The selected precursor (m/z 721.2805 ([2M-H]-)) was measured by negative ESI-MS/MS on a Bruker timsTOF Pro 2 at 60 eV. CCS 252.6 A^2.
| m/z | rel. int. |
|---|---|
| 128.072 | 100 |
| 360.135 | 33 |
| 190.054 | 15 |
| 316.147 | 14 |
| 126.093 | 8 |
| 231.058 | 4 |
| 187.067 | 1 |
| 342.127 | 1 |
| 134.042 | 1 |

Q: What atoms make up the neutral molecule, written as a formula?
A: C18H20FN3O4
Q: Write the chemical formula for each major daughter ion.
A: 316.147 C17H19FN3O2-, 231.058 C12H8FN2O2-, 128.072 C6H10NO2-, 126.093 C7H12NO-
Q: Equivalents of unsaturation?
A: 10
Q: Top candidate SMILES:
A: Cc1ccc(-c2noc(CCC(=O)N3CCCCC3C(=O)O)n2)cc1F
Q: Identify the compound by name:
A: 1-{3-[3-(3-fluoro-4-methylphenyl)-1,2,4-oxadiazol-5-yl]propanoyl}piperidine-2-carboxylic acid
